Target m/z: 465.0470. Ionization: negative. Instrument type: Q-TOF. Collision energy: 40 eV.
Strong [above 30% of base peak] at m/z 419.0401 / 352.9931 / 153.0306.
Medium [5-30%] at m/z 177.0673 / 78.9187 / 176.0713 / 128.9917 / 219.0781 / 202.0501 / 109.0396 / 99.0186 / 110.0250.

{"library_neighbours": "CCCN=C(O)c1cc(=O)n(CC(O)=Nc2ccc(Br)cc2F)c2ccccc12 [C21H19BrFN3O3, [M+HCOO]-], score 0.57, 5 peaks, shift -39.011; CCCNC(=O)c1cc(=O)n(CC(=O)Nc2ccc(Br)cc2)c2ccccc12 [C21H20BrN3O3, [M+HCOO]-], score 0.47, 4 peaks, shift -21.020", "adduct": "[M+HCOO]-", "neutral_mass": "420.0485", "formula": "C19H18BrFN2O3", "fragments": "419.0401 C19H17BrFN2O3-; 202.0501 C11H8NO3-; 177.0673 C9H9N2O2-; 176.0713 C10H10NO2-; 153.0306 C6H5N2O3-; 109.0396 C5H5N2O-; 99.0186 C3H3N2O2-; 78.9187 Br-", "smiles": "O=C(CN1C(=O)C2C3C=CC(C3)C2C1=O)NCCc1ccc(F)c(Br)c1"}
